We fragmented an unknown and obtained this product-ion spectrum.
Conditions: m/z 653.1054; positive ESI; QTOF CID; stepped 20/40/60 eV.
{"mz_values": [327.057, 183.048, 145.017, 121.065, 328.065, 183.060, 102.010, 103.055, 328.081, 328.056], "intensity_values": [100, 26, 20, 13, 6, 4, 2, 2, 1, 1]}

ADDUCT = [2M+H]+
FORMULA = C14H15ClN2O3S
SMILES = CC(NC(=O)c1cc(Cl)c[nH]1)c1ccc(S(C)(=O)=O)cc1
